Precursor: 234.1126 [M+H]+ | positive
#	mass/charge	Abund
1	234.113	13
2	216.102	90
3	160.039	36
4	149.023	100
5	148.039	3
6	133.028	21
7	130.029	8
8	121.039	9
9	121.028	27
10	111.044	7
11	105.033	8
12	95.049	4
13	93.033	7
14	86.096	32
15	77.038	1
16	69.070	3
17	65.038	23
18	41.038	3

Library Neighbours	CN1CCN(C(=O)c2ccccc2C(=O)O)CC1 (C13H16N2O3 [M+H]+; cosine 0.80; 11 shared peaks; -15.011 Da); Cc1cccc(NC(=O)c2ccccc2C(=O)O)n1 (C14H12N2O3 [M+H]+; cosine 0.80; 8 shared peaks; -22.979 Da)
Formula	C13H15NO3
Rdbe	7
Smiles	c1ccc(C(=O)N2CCCCC2)c(C(=O)O)c1
Instrument	Orbitrap ID-X
Collision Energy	stepped or merged NCE 20/30/60
